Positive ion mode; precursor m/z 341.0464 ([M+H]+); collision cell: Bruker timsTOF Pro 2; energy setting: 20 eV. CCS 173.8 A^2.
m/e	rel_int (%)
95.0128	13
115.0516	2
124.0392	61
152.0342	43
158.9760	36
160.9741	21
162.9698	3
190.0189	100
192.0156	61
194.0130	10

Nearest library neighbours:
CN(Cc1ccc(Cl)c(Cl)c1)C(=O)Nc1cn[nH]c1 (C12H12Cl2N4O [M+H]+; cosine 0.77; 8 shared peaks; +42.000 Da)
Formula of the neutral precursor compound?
C15H14Cl2N2O3
Key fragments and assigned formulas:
190.0189 C8H10Cl2N+; 158.9760 C7H5Cl2+; 152.0342 C7H6NO3+; 124.0392 C6H6NO2+; 95.0128 C5H3O2+
Assigned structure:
CN(Cc1ccc(Cl)cc1Cl)C(=O)CNC(=O)c1ccco1
